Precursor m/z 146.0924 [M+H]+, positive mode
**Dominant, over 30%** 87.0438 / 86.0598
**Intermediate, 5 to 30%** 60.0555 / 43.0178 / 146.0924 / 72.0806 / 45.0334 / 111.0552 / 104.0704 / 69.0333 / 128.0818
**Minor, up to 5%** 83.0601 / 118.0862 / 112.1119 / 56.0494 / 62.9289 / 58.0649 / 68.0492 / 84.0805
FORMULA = C5H11N3O2
NP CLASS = Amino acids and Peptides / Small peptides
GROUPS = carboxylic acid; guanidine
SMILES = NC(N)=NCCCC(=O)O
NAME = 4-Guanidinobutyric acid
REPORTED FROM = Arctium lappa
INSTRUMENT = Orbitrap ID-X
COLLISION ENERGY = 30% (normalized)
